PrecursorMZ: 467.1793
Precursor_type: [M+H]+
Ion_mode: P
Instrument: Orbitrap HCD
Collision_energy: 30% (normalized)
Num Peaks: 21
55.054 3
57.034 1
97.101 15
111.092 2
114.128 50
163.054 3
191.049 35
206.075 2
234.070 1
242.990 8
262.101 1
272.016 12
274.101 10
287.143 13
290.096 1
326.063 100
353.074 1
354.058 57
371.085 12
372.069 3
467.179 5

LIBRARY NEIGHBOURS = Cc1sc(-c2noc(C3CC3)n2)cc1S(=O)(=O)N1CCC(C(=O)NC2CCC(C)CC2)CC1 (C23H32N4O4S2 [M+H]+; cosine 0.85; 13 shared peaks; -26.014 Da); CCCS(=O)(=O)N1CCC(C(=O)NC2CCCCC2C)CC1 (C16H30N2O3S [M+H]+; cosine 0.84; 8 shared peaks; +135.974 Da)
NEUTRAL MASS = 466.1708
FORMULA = C21H30N4O4S2
FRAGMENTS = 354.058 C14H16N3O4S2+, 191.049 C6H11N2O3S+, 114.128 C7H16N+
SMILES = CCc1nc(-c2csc(S(=O)(=O)N3CCCC(C(=O)NC4CCC(C)CC4)C3)c2)no1
NAME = 1-{[4-(5-ETHYL-1,2,4-OXADIAZOL-3-YL)THIOPHEN-2-YL]SULFONYL}-N-(4-METHYLCYCLOHEXYL)PIPERIDINE-3-CARBOXAMIDE
